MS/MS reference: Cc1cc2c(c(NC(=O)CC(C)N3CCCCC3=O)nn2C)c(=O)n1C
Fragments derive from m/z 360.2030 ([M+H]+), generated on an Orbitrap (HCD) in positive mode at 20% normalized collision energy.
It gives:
ProductMz,Int. (%)
261.1348,16
168.1020,100
126.0913,6
